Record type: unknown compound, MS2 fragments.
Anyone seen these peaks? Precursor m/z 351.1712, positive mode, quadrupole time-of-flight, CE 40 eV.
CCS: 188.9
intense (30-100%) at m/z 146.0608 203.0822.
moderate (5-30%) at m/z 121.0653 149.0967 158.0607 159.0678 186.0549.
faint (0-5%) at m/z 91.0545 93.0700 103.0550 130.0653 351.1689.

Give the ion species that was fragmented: [M+H]+. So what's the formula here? C21H22N2O3. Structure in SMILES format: CCOc1ccc(C(C)NC(=O)Cn2ccc(=O)c3ccccc32)cc1.
